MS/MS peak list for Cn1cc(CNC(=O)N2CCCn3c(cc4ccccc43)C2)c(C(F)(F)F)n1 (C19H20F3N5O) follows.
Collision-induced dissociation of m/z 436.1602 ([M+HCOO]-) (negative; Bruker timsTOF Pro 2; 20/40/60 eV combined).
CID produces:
Tall (over 30%): [204.0391 [C7H5F3N3O-], 390.1548 [C19H19F3N5O-]]
Medium (5 to 30%): [116.0507 [C8H6N-]]
Short (up to 5%): [149.0340 [C5H4F3N2-], 157.0780, 185.1088 [C12H13N2-]]
Ion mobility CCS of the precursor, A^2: 201.0
